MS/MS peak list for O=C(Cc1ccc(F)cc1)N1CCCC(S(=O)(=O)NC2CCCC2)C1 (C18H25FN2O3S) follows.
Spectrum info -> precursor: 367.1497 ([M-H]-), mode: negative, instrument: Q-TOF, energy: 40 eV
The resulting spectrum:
strong (>30%): 231.1187 148.0428
medium (5-30%): 148.0491
weak (<5%): 341.1294 224.1210 189.1169
